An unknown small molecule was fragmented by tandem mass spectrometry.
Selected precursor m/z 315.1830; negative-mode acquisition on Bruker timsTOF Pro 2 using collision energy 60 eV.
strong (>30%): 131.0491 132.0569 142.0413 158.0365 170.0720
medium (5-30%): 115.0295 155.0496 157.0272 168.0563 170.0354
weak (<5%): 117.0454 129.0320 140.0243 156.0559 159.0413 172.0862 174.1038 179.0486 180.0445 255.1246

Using [M-H]-, the arithmetic 315.1830 + 1.0073 gives 316.1903 Da for M.
Elemental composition C17H24N4O2 (+1.1 ppm, RDBE 8), picked from 19 formulas within 10 ppm.
How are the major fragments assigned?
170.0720 C10H8N3-, loss of C7H15NO2
168.0563 C10H6N3-, loss of C7H17NO2
158.0365 C8H4N3O-, loss of C9H19NO
142.0413 C8H4N3-, loss of C9H19NO2
132.0569 C7H6N3-, loss of C10H17NO2
Spectrum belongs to N-[5-cyano-2-(propylamino)phenyl]-4-ethylmorpholine-2-carboxamide (C17H24N4O2); structure given as CCCNc1ccc(C#N)cc1NC(=O)C1CN(CC)CCO1.
